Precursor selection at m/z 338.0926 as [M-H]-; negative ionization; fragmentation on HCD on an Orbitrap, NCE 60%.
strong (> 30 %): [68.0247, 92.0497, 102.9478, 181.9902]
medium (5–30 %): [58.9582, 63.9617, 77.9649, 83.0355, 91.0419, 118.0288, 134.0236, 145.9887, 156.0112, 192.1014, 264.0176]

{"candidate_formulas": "C13H17N5O4S (-0.7 ppm), C18H17ClF3N (-0.8 ppm), C11H19FN3O6P (+1.0 ppm), C11H11F2N9O2 (-1.5 ppm); 36 CHNOPSFCl formulas within 5 ppm", "formula": "C13H17N5O4S", "rdbe": "8", "smiles": "O=C(Nc1ccc(S(=O)(=O)Nn2cnnc2)cc1)OCCCC"}
